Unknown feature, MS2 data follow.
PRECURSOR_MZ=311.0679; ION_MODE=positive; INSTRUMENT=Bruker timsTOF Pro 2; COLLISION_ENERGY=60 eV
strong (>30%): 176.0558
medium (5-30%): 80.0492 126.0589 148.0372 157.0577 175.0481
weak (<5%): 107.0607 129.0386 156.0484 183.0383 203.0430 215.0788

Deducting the [M+H]+ adduct from the precursor gives 311.0679 - 1.0073 = 310.0606 Da.
75 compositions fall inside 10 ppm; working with C11H13F3N2O3S (+2.3 ppm; RDBE 5).
Proposed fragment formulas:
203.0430 C8H6F3N2O+, loss of C3H8O2S
175.0481 C7H6F3N2+, loss of C4H8O3S
157.0577 C7H7F2N2+, loss of C4H7FO3S
Taken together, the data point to CCC(=O)Nc1cc(C(F)(F)F)ccc1NS(C)(=O)=O (C11H13F3N2O3S).
